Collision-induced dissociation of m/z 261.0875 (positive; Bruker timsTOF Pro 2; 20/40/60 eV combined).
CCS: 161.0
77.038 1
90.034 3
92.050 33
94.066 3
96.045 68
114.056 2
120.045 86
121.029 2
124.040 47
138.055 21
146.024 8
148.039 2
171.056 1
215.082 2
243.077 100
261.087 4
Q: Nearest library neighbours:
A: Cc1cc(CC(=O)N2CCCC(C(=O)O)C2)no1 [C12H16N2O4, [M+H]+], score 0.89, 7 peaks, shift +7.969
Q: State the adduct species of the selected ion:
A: [M+H]+
Q: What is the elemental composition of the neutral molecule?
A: C13H12N2O4
Q: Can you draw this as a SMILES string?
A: Cc1cc(CC(=O)Nc2cccc(C(=O)O)c2)no1
Q: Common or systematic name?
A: 3-[2-(5-methyl-1,2-oxazol-3-yl)acetamido]benzoic acid
